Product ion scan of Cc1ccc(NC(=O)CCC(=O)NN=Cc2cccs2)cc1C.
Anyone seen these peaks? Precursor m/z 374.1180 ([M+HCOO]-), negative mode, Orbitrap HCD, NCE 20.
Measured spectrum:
[97.0110: 3 / 125.0171: 100 / 202.0863: 77 / 207.0220: 4 / 328.1111: 9 <C17H18N3O2S->]
